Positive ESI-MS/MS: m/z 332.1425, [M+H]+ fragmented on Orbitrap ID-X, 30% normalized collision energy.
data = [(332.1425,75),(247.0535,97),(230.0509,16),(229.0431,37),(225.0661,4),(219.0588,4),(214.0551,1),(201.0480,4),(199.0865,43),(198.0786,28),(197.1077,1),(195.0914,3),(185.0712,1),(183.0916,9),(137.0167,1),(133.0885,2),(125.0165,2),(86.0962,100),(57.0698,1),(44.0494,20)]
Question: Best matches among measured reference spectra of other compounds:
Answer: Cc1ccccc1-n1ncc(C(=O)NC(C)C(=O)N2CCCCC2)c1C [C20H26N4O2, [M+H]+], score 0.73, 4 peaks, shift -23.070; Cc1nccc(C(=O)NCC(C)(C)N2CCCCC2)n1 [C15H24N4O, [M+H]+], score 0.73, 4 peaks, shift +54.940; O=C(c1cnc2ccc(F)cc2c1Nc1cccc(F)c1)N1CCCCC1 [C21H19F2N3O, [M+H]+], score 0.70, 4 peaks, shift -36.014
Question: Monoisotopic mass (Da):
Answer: 331.1354
Question: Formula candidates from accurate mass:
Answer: C17H21N3O2S (-0.7 ppm), C14H25ClF3NS (+1.2 ppm), C9H25N5O4S2 (+1.3 ppm), C17H18F5N (-2.2 ppm), C11H24Cl2FN5O (+3.1 ppm); 26 CHNOPSFCl formulas within 5 ppm
Question: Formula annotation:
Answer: C17H21N3O2S
Question: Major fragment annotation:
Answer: 247.0535 C12H11N2O2S+, 229.0431 C12H9N2OS+, 86.0962 C5H12N+
Question: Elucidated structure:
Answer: CCCCN1CN(c2ccc(C)cc2)c2ncccc2S1(=O)=O
Question: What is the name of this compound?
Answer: 2-BUTYL-4-(4-METHYLPHENYL)-3,4-DIHYDRO-2H-PYRIDO[2,3-E][1,2,4]THIADIAZINE 1,1-DIOXIDE
